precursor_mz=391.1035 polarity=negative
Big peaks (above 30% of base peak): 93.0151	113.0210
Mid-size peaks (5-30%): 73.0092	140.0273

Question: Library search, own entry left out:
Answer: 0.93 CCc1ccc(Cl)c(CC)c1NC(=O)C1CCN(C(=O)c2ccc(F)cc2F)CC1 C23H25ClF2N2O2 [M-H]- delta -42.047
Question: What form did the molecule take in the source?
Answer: [M-H]-
Question: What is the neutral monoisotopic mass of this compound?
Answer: 392.1103
Question: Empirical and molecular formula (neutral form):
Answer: C20H19ClF2N2O2
Question: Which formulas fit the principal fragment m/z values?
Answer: 140.0273 C7H7ClN-; 113.0210 C6H3F2-; 93.0151 C6H2F-
Question: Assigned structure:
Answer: Cc1c(Cl)cccc1NC(=O)C1CCN(C(=O)c2ccc(F)cc2F)CC1
Question: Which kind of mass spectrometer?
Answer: Bruker timsTOF Pro 2
Question: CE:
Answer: 60 eV
Question: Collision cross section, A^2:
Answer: 195.2
